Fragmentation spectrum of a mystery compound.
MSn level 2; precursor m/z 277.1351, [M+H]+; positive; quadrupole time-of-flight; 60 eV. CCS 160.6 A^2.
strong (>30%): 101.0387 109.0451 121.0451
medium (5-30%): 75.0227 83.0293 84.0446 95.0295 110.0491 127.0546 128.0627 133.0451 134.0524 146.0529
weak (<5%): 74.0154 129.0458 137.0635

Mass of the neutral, [M+H]+ basis: 277.1351 - 1.0073 = 276.1278 Da
The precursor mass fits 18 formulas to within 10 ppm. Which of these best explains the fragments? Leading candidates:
C8H17FN8S -1.0 ppm, 64%
C6H19F2N6O2P +1.1 ppm, 56%
C15H17FN2O2 +1.5 ppm, 100%
C8H14F2N8O +7.1 ppm, 78%
Best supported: C15H17FN2O2, mass error +1.5 ppm, RDBE 8.
Fragment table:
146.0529 C10H7F+, loss of C5H11N2O2
134.0524 C9H7F+, loss of C6H11N2O2
133.0451 C9H6F+, loss of C6H12N2O2
121.0451 C8H6F+, loss of C7H12N2O2
109.0451 C7H6F+, loss of C8H12N2O2; fluorobenzyl
101.0387 C8H5+, loss of C7H13FN2O2
95.0295 C6H4F+, loss of C9H14N2O2
84.0446 C4H6NO+, loss of C11H12FNO
75.0227 C6H3+, loss of C9H15FN2O2
Each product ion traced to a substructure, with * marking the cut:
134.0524 *C1(c2ccc(F)cc2)CC1
133.0451 *C1(c2ccc(F)cc2)CC1
95.0295 *c1ccc(F)cc1
84.0446 *C1CCC(=O)N1
Hence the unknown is O=C1CCC(C(=O)NCC2(c3ccc(F)cc3)CC2)N1, corresponding to C15H17FN2O2.
